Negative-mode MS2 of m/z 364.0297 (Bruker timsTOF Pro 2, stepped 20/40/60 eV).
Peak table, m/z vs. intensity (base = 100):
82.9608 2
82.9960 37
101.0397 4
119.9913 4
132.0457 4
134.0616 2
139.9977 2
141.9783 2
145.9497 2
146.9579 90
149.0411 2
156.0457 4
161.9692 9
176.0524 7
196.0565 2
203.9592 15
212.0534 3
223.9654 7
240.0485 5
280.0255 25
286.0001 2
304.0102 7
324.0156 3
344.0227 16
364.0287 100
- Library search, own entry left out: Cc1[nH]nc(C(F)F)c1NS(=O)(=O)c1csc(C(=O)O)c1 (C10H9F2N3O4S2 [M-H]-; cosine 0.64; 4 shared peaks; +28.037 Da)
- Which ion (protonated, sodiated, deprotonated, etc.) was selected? [M-H]-
- Neutral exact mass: 365.0367
- Elemental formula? C14H14F3NO3S2
- Which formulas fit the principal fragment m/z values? 344.0227 C14H12F2NO3S2-, 304.0102 C14H10NO3S2-, 161.9692 C4H4NO2S2-, 146.9579 C4H3O2S2-, 132.0457 C8H6NO-, 101.0397 C8H5-, 82.9960 C4H3S-
- Observed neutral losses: FH (hydrogen fluoride) to 344.0227
- Identify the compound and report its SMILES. Cc1ccc(CNS(=O)(=O)c2ccsc2)c(OCC(F)(F)F)c1
